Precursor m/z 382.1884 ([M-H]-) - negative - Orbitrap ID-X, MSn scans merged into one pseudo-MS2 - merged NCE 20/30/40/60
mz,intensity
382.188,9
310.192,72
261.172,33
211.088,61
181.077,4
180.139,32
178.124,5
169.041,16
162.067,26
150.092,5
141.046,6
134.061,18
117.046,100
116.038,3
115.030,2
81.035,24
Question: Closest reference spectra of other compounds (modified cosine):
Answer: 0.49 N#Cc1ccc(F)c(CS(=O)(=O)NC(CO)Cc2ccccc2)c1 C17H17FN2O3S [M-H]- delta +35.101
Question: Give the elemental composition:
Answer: C20H25N5O3
Question: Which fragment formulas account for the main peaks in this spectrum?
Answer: 261.172 C14H21N4O-, 180.139 C11H18NO-, 117.046 C7H5N2-
Question: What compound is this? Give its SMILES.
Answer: CC1CCCN(C(=O)C(Cc2cn(-c3cncc(C(=O)O)c3)nn2)C2CC2)C1
